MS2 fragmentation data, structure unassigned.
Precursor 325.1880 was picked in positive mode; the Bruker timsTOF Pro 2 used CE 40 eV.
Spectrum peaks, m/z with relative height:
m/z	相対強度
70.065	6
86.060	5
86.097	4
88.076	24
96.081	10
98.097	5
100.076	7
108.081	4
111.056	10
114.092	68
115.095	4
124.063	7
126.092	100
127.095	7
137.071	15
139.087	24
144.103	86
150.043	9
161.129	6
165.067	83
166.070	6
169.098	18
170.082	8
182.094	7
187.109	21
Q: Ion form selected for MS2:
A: [M+H]+
Q: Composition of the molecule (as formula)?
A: C15H24N4O4
Q: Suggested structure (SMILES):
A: COc1ccc(NC(=O)NCC2(CO)COCC(C)N2)c(C)n1
